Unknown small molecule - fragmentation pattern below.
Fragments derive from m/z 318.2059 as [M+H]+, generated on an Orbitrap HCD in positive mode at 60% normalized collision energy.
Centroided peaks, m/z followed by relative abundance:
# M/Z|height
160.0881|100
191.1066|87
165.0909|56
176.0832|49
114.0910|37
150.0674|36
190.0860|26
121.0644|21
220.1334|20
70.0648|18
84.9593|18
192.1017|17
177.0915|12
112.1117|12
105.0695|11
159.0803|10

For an [M+H]+ ion, the uncharged species has mass 318.2059 - 1.0073 = 317.1986 Da.
Of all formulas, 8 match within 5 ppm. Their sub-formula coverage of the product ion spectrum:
C14H28ClN5O +1.2 ppm, 70%
C19H27NO3 -1.5 ppm, 97%
C13H28N5O2P +1.8 ppm, 64%
C12H24FN7O2 +3.4 ppm, 68%
C12H27N7OS -3.6 ppm, 76%
Given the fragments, C19H27NO3 is the most plausible formula (-1.5 ppm; RDBE 7).
Product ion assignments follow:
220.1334 C13H18NO2+, loss of C6H10O
191.1066 C12H15O2+, loss of C7H13NO
190.0860 C11H12NO2+, loss of C8H16O
176.0832 C11H12O2+, loss of C8H16NO
165.0909 C10H13O2+, loss of C9H15NO
160.0881 C11H12O+, loss of C8H16NO2
150.0674 C9H10O2+, loss of C10H18NO
121.0644 C8H9O+, loss of C11H19NO2; methoxybenzyl
114.0910 C6H12NO+, loss of C13H16O2
Observed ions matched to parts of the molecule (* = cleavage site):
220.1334 *CC1c2cc(OC)c(OC)cc2CCN1C*
190.0860 *C1c2cc(OC)c(OC)cc2CCN1*
165.0909 *CCc1cc(OC)c(OC)cc1*
150.0674 *Cc1cc(OC)c(OC)cc1*
The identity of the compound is CCCCC1CN2CCc3cc(OC)c(OC)cc3C2CC1=O, formula C19H27NO3.
